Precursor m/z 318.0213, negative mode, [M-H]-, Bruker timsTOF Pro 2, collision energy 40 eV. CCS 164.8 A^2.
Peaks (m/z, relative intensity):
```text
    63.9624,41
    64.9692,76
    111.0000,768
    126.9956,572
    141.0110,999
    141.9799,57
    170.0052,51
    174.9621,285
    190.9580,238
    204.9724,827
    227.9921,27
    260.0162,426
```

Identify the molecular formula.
C12H14ClNO5S
Substructures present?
carboxylic acid, methoxy, sulfonamide, benzene ring, aryl chloride
Annotated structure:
C=CCN(CC(=O)O)S(=O)(=O)c1ccc(Cl)cc1OC
